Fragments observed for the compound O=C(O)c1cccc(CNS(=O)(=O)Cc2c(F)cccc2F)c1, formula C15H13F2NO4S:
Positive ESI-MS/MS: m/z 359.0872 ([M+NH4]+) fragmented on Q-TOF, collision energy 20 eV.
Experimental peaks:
359.0873 = 3
342.0616 = 2 = C15H14F2NO4S+
324.0504 = 45 = C15H12F2NO3S+
278.0989 = 95
261.0725 = 5
135.0444 = 100 = C8H7O2+
127.0355 = 33 = C7H5F2+
CCS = 245.8
